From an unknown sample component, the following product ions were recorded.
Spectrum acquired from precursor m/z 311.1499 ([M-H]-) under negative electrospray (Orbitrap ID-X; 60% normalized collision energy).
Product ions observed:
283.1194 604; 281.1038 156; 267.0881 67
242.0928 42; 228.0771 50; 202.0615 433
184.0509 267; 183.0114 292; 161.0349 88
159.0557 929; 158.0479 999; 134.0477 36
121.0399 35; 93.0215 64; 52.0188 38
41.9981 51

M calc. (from [M-H]-): 311.1499 + 1.0073 = 312.1572 Da
Within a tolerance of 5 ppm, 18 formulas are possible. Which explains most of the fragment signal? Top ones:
C12H21ClN8 -1.9 ppm, 88%
C17H20N4O2 -4.6 ppm, 93%
C8H22FN8O2P -5.0 ppm, 90%
Chosen: C17H20N4O2. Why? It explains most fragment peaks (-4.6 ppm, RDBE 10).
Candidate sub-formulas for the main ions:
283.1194 C15H15N4O2-, loss of ethylene (C2H4)
281.1038 C15H13N4O2-, loss of C2H6
267.0881 C14H11N4O2-, loss of C3H8
228.0771 C12H10N3O2-, loss of C5H9N
202.0615 C10H8N3O2-, loss of C7H11N
184.0509 C10H6N3O-, loss of C7H13NO
159.0557 C9H7N2O-, loss of C8H12N2O
158.0479 C9H6N2O-, loss of C8H13N2O
41.9981 CNO-, loss of C16H19N3O; cyanate
Structural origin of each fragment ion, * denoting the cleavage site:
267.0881 *C1(*)NCCC1NC(=O)c1ccc2c(=O)[nH]c(C)nc2c1
228.0771 *CC(*)NC(=O)c1ccc2c(=O)[nH]c(C)nc2c1
202.0615 *NC(=O)c1ccc2c(=O)[nH]c(C)nc2c1
159.0557 *c1ccc2c(=O)[nH]c(C)nc2c1
What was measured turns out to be Cc1nc2cc(C(=O)NC3CCNC34CCC4)ccc2c(=O)[nH]1, i.e. C17H20N4O2.
